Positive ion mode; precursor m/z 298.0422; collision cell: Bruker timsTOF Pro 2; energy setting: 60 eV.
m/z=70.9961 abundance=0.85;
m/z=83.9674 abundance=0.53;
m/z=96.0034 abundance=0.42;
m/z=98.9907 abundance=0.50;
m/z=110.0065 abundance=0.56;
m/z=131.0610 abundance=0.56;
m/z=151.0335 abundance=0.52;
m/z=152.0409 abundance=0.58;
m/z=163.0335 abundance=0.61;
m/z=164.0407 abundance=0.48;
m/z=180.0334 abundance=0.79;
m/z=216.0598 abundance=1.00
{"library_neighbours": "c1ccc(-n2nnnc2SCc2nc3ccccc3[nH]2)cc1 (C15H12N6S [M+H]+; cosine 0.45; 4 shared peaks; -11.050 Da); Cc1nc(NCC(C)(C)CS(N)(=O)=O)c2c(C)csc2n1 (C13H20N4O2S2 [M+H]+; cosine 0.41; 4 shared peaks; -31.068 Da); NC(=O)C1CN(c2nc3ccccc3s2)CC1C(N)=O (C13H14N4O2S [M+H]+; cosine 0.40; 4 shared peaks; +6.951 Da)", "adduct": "[M+H]+", "neutral_mass": "297.0339", "candidate_formulas": "C12H12ClN3O2S (+3.5 ppm), C10H5F6N3O (+4.2 ppm), C8H2F3N9O (+5.0 ppm), C7H13Cl2N7S (+6.4 ppm), C8H10F3N5S2 (+6.6 ppm); 60 CHNOPSFCl formulas within 10 ppm", "formula": "C12H12ClN3O2S", "fragments": "216.0598 C11H10N3S+, 110.0065 C5H4NS+", "smiles": "Cc1sc(C=Cc2nn(C)c(C)c2Cl)nc1C(=O)O"}
